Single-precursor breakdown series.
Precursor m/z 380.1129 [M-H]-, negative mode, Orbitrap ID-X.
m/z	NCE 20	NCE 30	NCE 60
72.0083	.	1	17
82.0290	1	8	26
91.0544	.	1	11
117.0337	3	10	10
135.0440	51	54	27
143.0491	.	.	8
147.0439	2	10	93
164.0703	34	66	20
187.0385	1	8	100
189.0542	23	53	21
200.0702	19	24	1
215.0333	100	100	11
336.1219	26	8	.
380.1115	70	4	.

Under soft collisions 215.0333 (C12H7O4-) leads; under hard collisions 187.0385 (C11H7O3-) leads.
{"fragments": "336.1219 C20H18NO4-, 215.0333 C12H7O4-, 200.0702 C12H10NO2-, 189.0542 C11H9O3-, 187.0385 C11H7O3-, 164.0703 C9H10NO2-, 147.0439 C9H7O2-, 135.0440 C8H7O2-", "formula": "C21H19NO6", "class": "Organic acids and derivatives > Carboxylic acids and derivatives", "name": "EiM07-28439", "smiles": "O=C(O)C(Cc1ccccc1)NC(=O)Cc1c(C)c2ccc(O)cc2oc1=O"}
